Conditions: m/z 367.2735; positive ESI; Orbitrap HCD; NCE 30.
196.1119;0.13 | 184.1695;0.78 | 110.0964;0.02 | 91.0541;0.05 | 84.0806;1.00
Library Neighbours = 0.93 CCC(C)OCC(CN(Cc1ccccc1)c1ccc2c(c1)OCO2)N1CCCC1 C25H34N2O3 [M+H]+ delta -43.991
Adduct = [M+H]+
Candidate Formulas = C17H31FN8 (+1.8 ppm), C24H34N2O (-2.4 ppm), C17H39N2O4P (+4.0 ppm); 8 CHNOPSFCl formulas within 5 ppm
Formula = C24H34N2O
Diagnostic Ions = 91.0541 = benzyl/tropylium
Class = Phenylmethylamines
Groups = tertiary amine, aniline nitrogen, benzene ring, pyrrolidine
Smiles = CC(C)COCC(CN(Cc1ccccc1)c1ccccc1)N1CCCC1
Name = bepridil
